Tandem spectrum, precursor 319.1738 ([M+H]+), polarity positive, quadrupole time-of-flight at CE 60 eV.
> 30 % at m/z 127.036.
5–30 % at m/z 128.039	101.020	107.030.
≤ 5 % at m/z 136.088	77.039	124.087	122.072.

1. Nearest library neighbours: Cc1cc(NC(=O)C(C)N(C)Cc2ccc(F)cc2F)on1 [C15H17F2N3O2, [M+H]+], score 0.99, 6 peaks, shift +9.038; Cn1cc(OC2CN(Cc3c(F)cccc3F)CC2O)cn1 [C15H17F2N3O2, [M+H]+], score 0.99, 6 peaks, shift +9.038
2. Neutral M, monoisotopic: 318.1656
3. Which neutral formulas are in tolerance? C17H20F2N4 (+2.9 ppm), C8H24ClFN8O2 (-9.3 ppm), C11H25ClF2N4O2 (+9.8 ppm); 27 CHNOPSFCl formulas within 10 ppm
4. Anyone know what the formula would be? C17H20F2N4
5. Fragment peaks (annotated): 127.036 C7H5F2+; 107.030 C7H4F+
6. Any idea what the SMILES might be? Fc1ccc(CN2CCCC(c3nncn3C3CC3)C2)cc1F
7. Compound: 3-(4-cyclopropyl-4H-1,2,4-triazol-3-yl)-1-[(3,4-difluorophenyl)methyl]piperidine
